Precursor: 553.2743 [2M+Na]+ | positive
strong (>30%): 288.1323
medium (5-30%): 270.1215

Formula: C13H19N3O3
Instrument: Bruker timsTOF Pro 2
Collision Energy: 20/40/60 eV combined
Ccs: 231.5
